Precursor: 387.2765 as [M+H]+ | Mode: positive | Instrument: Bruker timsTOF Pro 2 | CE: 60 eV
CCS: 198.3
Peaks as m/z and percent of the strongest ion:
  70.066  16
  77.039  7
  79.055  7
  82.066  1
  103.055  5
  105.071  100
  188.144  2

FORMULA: C22H34N4O2
SMILES: Cc1ccccc1CN1CCC(NC(=O)C2CCCN2C(=O)NC(C)C)CC1
